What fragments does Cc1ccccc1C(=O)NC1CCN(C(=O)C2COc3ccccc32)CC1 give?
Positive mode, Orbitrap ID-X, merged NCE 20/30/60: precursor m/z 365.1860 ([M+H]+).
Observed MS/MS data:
abundant at m/z 119.0489 [C8H7O+],91.0544 [C7H7+].
less abundant at m/z 109.0650 [C7H9O+].
low abundance at m/z 365.1855 [C22H25N2O3+].
